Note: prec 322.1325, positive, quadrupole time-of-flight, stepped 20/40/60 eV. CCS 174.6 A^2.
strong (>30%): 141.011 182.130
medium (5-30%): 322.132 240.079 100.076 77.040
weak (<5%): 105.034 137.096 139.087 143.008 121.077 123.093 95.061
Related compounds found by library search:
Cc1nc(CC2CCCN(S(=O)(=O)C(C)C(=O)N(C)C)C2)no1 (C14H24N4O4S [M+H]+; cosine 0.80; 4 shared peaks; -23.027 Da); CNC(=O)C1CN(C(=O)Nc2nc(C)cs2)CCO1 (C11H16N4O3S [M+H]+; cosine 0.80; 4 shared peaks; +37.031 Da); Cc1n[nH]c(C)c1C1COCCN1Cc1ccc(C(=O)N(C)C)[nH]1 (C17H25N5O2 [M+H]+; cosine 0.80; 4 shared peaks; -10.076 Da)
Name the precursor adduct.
[M+H]+
Formula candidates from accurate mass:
C16H20ClN3O2 (+2.6 ppm), C15H25Cl2NO2 (-3.1 ppm), C13H20FNO7 (+8.9 ppm); 45 CHNOPSFCl formulas within 10 ppm
State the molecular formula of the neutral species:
C16H20ClN3O2
Structure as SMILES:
Cn1cc(C2(C)CN(Cc3ccc(O)c(Cl)c3)CCO2)cn1
